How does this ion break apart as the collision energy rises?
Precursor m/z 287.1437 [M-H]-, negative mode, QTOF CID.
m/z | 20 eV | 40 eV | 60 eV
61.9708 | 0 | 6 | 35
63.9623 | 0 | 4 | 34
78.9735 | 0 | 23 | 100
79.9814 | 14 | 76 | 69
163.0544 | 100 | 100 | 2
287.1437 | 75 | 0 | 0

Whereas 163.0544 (C5H11N2O2S-) is the most intense fragment under gentle conditions, 78.9735 (HNO2S-) prevails under harsh ones.
1. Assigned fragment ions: 163.0544 C5H11N2O2S-, 79.9814 H2NO2S-, 78.9735 HNO2S-, 63.9623 O2S-, 61.9708 NOS-
2. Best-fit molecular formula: C13H24N2O3S
3. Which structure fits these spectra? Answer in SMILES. CC(C)(CC(=O)N1CCCC(S(N)(=O)=O)C1)C1CC1
